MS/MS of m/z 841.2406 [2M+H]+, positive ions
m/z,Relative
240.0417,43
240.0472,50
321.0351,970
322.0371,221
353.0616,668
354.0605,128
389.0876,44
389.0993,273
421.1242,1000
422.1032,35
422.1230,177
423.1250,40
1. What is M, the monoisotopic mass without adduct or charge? 420.1155
2. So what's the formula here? C20H21FN2O5S
3. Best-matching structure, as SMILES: COC(=O)c1cc(NC(=O)c2cccc(S(=O)(=O)NC3CCCC3)c2)ccc1F
4. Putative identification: methyl 5-[3-(cyclopentylsulfamoyl)benzamido]-2-fluorobenzoate
5. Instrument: Bruker timsTOF Pro 2
6. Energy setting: stepped 20/40/60 eV
7. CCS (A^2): 270.8
